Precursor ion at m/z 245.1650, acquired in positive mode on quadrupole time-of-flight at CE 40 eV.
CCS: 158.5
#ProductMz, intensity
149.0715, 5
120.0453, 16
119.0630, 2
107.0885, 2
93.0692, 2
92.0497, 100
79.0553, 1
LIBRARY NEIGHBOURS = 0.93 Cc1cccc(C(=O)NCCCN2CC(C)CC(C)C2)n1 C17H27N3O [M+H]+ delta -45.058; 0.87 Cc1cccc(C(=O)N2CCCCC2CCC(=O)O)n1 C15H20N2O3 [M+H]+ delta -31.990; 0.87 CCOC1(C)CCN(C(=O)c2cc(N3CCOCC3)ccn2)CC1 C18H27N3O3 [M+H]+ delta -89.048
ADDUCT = [M+H-H2O]+
CANDIDATE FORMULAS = C15H22N2O2 (+0.6 ppm), C10H23ClN6 (+3.9 ppm), C13H27O3P (-5.7 ppm), C14H27ClO2 (-6.4 ppm), C13H21F3N2 (+9.9 ppm); 8 CHNOPSFCl formulas within 10 ppm
FORMULA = C15H22N2O2
FRAGMENTS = 149.0715 C8H9N2O+, 120.0453 C7H6NO+, 92.0497 C6H6N+
GROUPS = amide; alcohol; pyridine
SMILES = Cc1cccc(C(=O)NCC(O)C2CCCCC2)n1
NAME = N-(2-cyclohexyl-2-hydroxyethyl)-6-methylpyridine-2-carboxamide
